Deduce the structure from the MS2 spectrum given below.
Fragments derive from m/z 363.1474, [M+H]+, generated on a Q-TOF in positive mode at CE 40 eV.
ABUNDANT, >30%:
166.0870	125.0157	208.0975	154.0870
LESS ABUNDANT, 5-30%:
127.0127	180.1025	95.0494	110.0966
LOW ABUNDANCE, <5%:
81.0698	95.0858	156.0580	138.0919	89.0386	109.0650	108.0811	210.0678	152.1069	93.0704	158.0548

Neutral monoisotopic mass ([M+H]+): 363.1474 - 1.0073 = 362.1401 Da
97 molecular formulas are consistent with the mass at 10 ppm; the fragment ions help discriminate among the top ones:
C14H20F2N4O5 -0.1 ppm, 100%
C19H23ClN2O3 +1.1 ppm, 100%
C18H23N2O4P +1.6 ppm, 100%
C17H19FN4O4 +3.0 ppm, 100%
In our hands C19H23ClN2O3 and C14H20F2N4O5 covered the product ions equally; we went with C19H23ClN2O3 (+1.1 ppm, RDBE 9).
Fragment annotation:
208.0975 C11H14NO3+, loss of C8H10ClN
180.1025 C10H14NO2+, loss of C9H10ClNO
166.0870 C9H12NO2+, loss of C10H12ClNO
154.0870 C8H12NO2+, loss of C11H12ClNO
125.0157 C7H6Cl+, loss of C12H18N2O3; chlorobenzyl
110.0966 C7H12N+, loss of C12H12ClNO3
95.0494 C6H7O+, loss of C13H17ClN2O2
Which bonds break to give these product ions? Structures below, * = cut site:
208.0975 *C(=O)CCN1C(=O)C2CCCCC2C1=O
180.1025 *CCN1C(=O)C2CCCCC2C1=O
166.0870 *CN1C(=O)C2CCCCC2C1=O
154.0870 *N1C(=O)C2CCCCC2C1=O
Conclusion: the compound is c1cc(Cl)cc(CN(C)C(=O)CCN2C(=O)C3CCCCC3C2=O)c1, formula C19H23ClN2O3.
